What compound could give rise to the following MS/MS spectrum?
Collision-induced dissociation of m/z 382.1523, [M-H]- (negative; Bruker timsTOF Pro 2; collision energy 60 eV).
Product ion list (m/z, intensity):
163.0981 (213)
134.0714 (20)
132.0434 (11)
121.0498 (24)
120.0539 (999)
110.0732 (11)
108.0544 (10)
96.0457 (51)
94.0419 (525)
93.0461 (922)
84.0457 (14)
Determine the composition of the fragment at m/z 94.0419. C4H4N3-. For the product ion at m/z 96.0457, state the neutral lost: C14H14N4O3. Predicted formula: C19H21N5O4. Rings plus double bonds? 12. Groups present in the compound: carboxylic acid; amide; aniline nitrogen; benzene ring; piperazine; pyrimidine. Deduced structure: C(=O)(O)c1cccc(C(=O)NCCC(=O)N2CCN(c3ncccn3)CC2)c1.
